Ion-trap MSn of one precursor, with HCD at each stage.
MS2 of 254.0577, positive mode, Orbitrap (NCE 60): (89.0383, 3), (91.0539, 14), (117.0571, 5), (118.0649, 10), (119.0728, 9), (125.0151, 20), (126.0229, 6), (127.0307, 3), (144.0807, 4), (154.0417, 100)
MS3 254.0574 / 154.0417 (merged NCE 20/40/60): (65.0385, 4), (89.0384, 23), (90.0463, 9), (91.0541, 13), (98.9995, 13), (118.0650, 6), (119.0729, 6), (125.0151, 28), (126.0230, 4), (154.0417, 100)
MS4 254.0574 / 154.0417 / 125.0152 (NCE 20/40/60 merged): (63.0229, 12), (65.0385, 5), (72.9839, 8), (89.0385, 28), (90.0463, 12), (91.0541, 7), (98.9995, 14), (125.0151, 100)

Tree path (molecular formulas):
C12H13ClNO3+, minus C4H4O3 gives C8H9ClN+, minus CH3N gives C7H6Cl+
Name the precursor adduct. [M+H]+. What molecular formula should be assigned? C12H12ClNO3. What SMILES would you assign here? Cc1ccc(Cl)cc1N1CC(C(=O)O)CC1=O. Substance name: 1-(5-chloro-2-methylphenyl)-5-oxopyrrolidine-3-carboxylic acid.
